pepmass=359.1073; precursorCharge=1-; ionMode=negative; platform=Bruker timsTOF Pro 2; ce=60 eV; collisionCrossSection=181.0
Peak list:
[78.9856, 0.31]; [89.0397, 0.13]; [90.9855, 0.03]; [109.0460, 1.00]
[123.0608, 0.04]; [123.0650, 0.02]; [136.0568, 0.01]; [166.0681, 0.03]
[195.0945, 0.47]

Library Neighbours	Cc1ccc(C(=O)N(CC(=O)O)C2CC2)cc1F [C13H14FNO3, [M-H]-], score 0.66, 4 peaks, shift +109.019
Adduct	[M+HCOO]-
Candidate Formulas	C14H19FN2O3S (-3.0 ppm), C12H19ClN6S (+3.4 ppm), C9H17ClF2N6O2 (+6.8 ppm), C9H19FN4O5S (+9.8 ppm); 53 CHNOPSFCl formulas within 10 ppm
Formula	C14H19FN2O3S
Smiles	Cc1ccc(CNC(=O)CN2CCS(=O)(=O)CC2)cc1F
Name	2-(1,1-dioxo-1lambda6-thiomorpholin-4-yl)-N-[(3-fluoro-4-methylphenyl)methyl]acetamide
